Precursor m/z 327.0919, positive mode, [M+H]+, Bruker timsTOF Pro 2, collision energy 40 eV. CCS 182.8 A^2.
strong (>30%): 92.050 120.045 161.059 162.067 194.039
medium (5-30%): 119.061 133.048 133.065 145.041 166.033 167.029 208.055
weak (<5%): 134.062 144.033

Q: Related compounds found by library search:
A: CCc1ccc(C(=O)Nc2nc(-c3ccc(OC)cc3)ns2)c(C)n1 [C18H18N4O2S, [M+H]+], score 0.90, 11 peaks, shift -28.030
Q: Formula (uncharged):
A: C16H14N4O2S
Q: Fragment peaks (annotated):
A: 194.039 C8H8N3OS+; 120.045 C7H6NO+; 92.050 C6H6N+
Q: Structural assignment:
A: COc1cccc(-c2nsc(NC(=O)c3cccnc3C)n2)c1
